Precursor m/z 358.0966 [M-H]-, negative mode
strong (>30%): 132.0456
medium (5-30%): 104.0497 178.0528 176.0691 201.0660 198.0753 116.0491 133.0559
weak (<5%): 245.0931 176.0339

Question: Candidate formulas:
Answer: C18H18ClN3O3 (+0.6 ppm), C8H18F5N5O3S (-3.3 ppm), C12H18F4N3O3P (+4.7 ppm), C9H23ClN7O2PS (-5.9 ppm); 90 CHNOPSFCl formulas within 10 ppm
Question: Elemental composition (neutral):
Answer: C18H18ClN3O3
Question: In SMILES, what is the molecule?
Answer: Cc1ccc(NC(=O)c2ccc(Cl)cn2)cc1C(=O)N1CCOCC1
Question: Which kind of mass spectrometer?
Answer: Bruker timsTOF Pro 2
Question: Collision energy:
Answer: 60 eV
Question: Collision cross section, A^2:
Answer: 190.0
